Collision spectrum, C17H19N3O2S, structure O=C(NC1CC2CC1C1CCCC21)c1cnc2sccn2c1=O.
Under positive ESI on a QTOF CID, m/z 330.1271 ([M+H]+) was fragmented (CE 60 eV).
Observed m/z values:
83.9905; 0.07 | 111.0015; 1.00 | 178.9916; 0.31 (C7H3N2O2S+)
Collision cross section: 178.6
